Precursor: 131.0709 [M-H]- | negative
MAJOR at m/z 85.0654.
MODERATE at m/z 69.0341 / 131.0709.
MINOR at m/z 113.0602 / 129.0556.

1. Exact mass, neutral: 132.0786
2. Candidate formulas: C6H12O3 (-3.5 ppm)
3. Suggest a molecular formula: C6H12O3
4. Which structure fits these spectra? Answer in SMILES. CC(C)CC(O)C(=O)O
5. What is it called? (R)-2-Hydroxy-4-methylpentanoic acid
6. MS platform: Orbitrap ID-X
7. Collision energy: NCE 30%
